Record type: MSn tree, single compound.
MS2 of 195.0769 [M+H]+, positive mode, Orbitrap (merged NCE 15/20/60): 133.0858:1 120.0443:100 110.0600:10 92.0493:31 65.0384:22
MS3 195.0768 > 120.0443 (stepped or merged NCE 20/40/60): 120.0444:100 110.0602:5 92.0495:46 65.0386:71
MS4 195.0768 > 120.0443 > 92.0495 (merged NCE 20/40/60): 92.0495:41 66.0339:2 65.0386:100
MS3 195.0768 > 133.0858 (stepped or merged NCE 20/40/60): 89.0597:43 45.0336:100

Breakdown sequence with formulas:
C9H11N2O3+ -(C2H5NO2)-> C7H6NO+ -(CO)-> C6H6N+
So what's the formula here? C9H10N2O3. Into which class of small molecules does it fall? Benzenoids > Benzene and substituted derivatives > Benzoic acids and derivatives. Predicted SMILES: Nc1ccc(C(=O)NCC(=O)O)cc1. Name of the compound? 4-Aminohippuric acid.
